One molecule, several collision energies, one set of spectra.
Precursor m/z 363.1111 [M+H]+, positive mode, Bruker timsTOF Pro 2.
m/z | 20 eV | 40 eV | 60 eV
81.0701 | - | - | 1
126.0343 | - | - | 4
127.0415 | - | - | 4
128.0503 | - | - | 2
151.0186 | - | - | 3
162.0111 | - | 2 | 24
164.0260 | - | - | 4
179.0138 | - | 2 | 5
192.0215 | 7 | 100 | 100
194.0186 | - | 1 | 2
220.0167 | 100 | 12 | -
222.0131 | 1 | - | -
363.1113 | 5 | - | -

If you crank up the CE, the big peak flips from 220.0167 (C11H7ClNO2+) to 192.0215 (C10H7ClNO+).
Question: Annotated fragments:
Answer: 220.0167 C11H7ClNO2+, 192.0215 C10H7ClNO+, 162.0111 C9H5ClN+
Question: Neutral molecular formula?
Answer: C18H19ClN2O4
Question: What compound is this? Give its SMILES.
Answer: O=C(COc1ccc(Cl)c2cccnc12)NC1CCC(C(=O)O)CC1
